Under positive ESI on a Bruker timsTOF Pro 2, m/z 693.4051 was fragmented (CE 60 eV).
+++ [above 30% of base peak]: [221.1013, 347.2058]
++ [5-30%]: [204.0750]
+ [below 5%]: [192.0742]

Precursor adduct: [2M+H]+. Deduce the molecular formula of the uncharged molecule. C16H25F3N4O. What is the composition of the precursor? C32H51F6N8O2+. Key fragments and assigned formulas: 347.2058 C16H26F3N4O+; 221.1013 C8H12F3N4+. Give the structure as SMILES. CCCCC(CC)C(=O)NCc1nnc2n1CCC(C(F)(F)F)C2.
